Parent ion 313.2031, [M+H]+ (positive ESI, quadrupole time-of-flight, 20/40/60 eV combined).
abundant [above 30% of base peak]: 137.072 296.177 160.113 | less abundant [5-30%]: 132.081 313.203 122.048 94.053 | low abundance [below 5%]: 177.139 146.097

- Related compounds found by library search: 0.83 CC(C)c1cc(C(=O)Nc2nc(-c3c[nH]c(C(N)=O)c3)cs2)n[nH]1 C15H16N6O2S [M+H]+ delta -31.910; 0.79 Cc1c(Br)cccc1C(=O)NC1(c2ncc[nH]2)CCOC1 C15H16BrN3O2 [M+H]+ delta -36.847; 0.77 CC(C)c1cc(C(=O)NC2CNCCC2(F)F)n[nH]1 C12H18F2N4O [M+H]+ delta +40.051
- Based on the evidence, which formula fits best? C18H24N4O
- Write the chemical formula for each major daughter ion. 296.177 C18H22N3O+; 160.113 C11H14N+; 137.072 C7H9N2O+
- Structure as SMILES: CC(C)c1cc(C(=O)N2CCCc3cc(CCN)ccc32)n[nH]1
